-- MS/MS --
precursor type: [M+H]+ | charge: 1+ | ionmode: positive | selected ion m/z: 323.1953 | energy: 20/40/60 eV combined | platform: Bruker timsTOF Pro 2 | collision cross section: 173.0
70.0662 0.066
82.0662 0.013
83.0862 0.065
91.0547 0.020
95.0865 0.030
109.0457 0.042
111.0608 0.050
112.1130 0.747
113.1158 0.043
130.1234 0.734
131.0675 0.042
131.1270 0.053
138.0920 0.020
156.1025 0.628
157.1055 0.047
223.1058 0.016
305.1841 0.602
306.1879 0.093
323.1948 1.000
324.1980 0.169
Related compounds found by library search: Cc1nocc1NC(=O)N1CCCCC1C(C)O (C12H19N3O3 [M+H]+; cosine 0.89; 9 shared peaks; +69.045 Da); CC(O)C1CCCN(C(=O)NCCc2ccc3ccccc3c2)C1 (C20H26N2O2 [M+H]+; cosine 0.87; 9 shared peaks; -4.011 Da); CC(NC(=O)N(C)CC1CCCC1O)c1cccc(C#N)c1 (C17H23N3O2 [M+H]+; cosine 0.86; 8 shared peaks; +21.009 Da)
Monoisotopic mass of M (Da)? 322.1868
Composition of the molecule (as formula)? C15H25F3N2O2
Which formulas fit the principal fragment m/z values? 305.1841 C15H24F3N2O+; 156.1025 C8H14NO2+; 130.1234 C7H16NO+; 112.1130 C7H14N+; 70.0662 C4H8N+
Assigned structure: C1(C(NC(=O)N2CCC(C(C)O)CC2)C(F)(F)F)CCCC1
